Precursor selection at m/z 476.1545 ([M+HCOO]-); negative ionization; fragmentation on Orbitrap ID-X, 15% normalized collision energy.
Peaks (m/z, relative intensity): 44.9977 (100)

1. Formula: C21H20F3N5O2
2. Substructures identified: amide; aniline nitrogen; benzene ring; pyridine; piperazine; pyrazole; trifluoromethyl
3. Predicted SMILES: Cn1cc(-n2cc(C(=O)N3CCN(c4cccc(C(F)(F)F)c4)CC3)ccc2=O)cn1
